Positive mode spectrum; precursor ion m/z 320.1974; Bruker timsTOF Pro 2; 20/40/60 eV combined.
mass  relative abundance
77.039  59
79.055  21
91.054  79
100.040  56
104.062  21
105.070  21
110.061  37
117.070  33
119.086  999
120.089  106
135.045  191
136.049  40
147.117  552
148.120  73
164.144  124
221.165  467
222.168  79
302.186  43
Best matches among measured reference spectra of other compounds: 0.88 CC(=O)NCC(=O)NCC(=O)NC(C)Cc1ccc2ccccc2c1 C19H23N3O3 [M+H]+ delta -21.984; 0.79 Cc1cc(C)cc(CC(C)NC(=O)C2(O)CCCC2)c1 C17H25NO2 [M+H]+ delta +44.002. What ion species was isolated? [M+H]+. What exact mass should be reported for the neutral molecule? 319.1896. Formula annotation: C17H25N3O3. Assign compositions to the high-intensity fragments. 221.165 C13H21N2O+; 147.117 C11H15+; 119.086 C9H11+. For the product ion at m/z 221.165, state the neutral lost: C4H5NO2. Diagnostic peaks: 91.054 = benzyl/tropylium; 77.039 = phenyl. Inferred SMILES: CC(=O)NCC(=O)NCC(=O)NC(C)Cc1ccc(C)cc1C. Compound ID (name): N-({[1-(2,4-dimethylphenyl)propan-2-yl]carbamoyl}methyl)-2-acetamidoacetamide.
